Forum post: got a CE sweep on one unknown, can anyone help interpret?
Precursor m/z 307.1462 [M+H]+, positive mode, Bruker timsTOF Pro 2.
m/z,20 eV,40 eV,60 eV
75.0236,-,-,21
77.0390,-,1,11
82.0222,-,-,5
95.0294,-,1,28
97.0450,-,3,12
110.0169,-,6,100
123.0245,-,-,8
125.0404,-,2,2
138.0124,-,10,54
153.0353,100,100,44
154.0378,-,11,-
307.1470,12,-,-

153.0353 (C8H6FO2+) dominates at low energy and 110.0169 (C6H3FO+) at high energy.
Anyone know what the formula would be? C16H19FN2O3. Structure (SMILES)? COc1cccc(F)c1C(=O)N1CCCC2C(=O)N(C)CC21.
